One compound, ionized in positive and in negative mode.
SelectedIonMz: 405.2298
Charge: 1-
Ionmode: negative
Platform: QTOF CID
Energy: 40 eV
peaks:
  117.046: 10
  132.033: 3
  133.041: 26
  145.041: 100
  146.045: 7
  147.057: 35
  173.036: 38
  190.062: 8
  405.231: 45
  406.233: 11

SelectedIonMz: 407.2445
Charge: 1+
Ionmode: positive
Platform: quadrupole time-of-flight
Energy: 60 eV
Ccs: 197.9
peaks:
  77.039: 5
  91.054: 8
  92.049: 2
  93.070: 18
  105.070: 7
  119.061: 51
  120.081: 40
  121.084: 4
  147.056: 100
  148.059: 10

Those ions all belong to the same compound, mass 406.2371 from 405.2298 as [M-H]-, 406.2372 from 407.2445 as [M+H]+.
Question: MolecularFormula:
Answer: C24H30N4O2
Question: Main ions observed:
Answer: from the [M-H]- precursor, 173.036 C9H5N2O2-; 147.057 C8H7N2O-; 145.041 C8H5N2O-; 133.041 C7H5N2O-; 117.046 C7H5N2-
Question: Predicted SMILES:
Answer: CN(Cc1ccccc1CNC(=O)Cn1c(=O)[nH]c2ccccc21)C1CCCCC1
